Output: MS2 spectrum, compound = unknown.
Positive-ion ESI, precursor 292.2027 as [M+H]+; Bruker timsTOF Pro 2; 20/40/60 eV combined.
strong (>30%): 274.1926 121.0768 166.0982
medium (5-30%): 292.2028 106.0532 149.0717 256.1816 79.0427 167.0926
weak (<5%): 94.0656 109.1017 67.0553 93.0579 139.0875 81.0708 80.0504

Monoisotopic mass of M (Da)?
291.1947
Precursor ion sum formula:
C16H26N3O2+
Q: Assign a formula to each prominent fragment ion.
274.1926 C16H24N3O+; 256.1816 C16H22N3+; 166.0982 C8H12N3O+; 149.0717 C8H9N2O+; 121.0768 C7H9N2+; 106.0532 C6H6N2+; 94.0656 C6H8N+; 79.0427 C5H5N+
What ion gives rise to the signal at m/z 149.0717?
C8H9N2O+
Neutral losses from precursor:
H2O (water) to 274.1926, H4O2 (two waters) to 256.1816
What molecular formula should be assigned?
C16H25N3O2
Unsaturation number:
6
Predicted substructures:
amide, alcohol, pyridine
Identify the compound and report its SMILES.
N(C)(C)c1ccnc(C(=O)NCC2(O)CCCCCC2)c1
